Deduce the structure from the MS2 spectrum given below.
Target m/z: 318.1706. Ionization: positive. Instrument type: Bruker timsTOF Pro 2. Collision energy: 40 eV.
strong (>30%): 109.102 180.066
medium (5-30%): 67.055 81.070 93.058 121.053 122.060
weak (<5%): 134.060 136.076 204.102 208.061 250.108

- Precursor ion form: [M+H]+
- Formula: C18H23NO4
- Structure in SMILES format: CC1=CCC(C)(C(=O)Nc2ccc(OCC(=O)O)cc2C)CC1
